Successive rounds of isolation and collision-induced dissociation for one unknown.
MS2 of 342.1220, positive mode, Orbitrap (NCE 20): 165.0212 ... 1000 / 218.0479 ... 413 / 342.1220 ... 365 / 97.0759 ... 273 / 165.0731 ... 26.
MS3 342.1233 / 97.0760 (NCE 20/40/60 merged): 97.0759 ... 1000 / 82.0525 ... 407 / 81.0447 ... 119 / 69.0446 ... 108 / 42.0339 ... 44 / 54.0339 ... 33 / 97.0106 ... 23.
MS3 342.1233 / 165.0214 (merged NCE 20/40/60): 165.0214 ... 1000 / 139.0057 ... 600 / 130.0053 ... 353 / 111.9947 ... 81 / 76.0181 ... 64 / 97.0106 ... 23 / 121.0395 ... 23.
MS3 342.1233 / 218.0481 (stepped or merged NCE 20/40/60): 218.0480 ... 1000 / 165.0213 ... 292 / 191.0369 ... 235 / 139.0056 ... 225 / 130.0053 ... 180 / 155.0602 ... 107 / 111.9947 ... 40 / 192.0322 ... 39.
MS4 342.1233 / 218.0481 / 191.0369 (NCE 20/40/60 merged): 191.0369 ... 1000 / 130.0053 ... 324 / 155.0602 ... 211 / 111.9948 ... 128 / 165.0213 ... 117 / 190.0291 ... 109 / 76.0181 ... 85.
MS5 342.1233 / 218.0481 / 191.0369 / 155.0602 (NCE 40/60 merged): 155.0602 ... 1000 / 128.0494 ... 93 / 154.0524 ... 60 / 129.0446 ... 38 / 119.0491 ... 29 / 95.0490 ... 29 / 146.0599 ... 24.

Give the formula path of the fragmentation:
C16H17ClN7+, minus C11H8ClN5 gives C5H9N2+
C16H17ClN7+, minus C8H11N5 gives C8H6ClN2+
1. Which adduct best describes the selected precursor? [M+H]+
2. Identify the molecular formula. C16H16ClN7
3. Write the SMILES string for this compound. Clc1ccc2nc(Cn3cc(Cn4ccnc4CC)nn3)cn2c1
4. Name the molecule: 1-({6-chloroimidazo[1,2-a]pyridin-2-yl}methyl)-4-[(2-ethyl-1H-imidazol-1-yl)methyl]-1H-1,2,3-triazole
